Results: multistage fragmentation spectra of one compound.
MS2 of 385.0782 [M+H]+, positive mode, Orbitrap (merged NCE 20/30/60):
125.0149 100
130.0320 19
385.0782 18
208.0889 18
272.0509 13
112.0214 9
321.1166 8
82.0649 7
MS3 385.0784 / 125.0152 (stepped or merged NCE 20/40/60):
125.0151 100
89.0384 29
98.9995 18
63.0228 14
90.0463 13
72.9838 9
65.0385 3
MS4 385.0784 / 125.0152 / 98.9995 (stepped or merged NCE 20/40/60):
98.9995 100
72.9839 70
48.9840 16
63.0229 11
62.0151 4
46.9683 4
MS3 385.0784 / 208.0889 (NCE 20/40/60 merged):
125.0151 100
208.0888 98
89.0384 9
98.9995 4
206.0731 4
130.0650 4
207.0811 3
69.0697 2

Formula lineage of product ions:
C17H19ClFN2O3S+, minus C10H13FN2O3S gives C7H6Cl+, minus C2H2 gives C5H4Cl+
Molecular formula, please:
C17H18ClFN2O3S
Compound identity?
2-({1-[(3-chlorophenyl)methanesulfonyl]pyrrolidin-3-yl}methoxy)-5-fluoropyridine
Candidate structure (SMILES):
c1(Cl)cccc(CS(=O)(=O)N2CCC(COc3ccc(F)cn3)C2)c1
